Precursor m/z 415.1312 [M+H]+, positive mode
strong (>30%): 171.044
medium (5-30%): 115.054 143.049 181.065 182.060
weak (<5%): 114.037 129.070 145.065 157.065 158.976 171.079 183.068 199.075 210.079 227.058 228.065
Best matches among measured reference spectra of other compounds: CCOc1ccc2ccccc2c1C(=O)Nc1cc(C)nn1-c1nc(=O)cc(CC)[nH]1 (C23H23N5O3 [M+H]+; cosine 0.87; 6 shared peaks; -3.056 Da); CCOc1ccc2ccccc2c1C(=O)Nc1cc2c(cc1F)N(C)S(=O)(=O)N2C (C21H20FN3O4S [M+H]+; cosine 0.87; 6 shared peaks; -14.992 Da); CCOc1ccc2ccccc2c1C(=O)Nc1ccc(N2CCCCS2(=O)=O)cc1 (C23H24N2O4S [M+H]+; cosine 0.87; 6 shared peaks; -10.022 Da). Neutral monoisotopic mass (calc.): 414.1249. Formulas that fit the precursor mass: C23H19N4O2P (-1.5 ppm), C21H22N2O5S (-2.5 ppm), C17H18F4N6S (-2.5 ppm); 112 CHNOPSFCl formulas within 5 ppm. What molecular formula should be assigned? C21H22N2O5S. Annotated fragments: 182.060 C12H8NO+; 171.044 C11H7O2+; 143.049 C10H7O+. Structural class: Amino acids, peptides, and analogues. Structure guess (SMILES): CC1(C)SC2C(NC(=O)c3c(OCC)ccc4ccccc34)C(=O)N2C1C(=O)O. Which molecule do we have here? nafcillin. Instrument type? Orbitrap ID-X. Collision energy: 60% (normalized).
